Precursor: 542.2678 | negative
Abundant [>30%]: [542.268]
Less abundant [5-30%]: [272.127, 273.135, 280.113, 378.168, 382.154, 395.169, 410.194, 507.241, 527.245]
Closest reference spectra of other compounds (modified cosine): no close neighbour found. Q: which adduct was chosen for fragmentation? [M-H]-. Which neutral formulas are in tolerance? C22H46N3O8PS (+1.4 ppm), C27H35F2N7O3 (-3.4 ppm), C23H47FN3O4PS2 (+3.9 ppm), C22H43F2N5O4S2 (+4.8 ppm); 123 CHNOPSFCl formulas within 5 ppm. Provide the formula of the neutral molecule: C27H35F2N7O3. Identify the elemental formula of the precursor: C27H34F2N7O3-. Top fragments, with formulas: 527.245 C26H31F2N7O3-, 410.194 C20H24N7O3-. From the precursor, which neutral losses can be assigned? CH3 (a methyl radical) to 527.245. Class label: Pyrimidodiazepines. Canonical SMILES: COc1cc(C(=O)NC2CCN(C)CC2)ccc1Nc1ncc2c(n1)N(C1CCCC1)CC(F)(F)C(=O)N2C. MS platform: Orbitrap ID-X. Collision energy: NCE 20/45/60 merged.
